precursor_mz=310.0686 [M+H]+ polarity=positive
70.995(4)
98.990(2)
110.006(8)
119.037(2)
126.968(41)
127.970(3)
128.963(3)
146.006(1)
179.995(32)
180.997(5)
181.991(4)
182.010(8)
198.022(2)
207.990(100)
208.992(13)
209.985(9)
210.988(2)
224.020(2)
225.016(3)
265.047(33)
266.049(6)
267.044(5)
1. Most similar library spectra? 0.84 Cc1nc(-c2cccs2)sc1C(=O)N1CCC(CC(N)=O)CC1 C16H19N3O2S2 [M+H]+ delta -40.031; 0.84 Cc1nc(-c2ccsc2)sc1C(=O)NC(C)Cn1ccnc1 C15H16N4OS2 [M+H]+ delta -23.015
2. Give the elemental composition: C13H15N3O2S2
3. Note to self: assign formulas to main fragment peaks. 265.047 C12H13N2OS2+, 207.990 C9H6NOS2+, 179.995 C8H6NS2+
4. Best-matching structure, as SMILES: Cc1nc(-c2ccsc2)sc1C(=O)NC(C)(C)C(N)=O
5. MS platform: Bruker timsTOF Pro 2
6. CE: 40 eV
7. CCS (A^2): 173.4
